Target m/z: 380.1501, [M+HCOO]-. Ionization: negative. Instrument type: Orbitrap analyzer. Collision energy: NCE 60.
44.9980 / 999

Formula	C16H22ClN5O
Smiles	Cc1ccc(CNC(=O)NCC(C)(C)C)c(-n2cc(Cl)cn2)n1
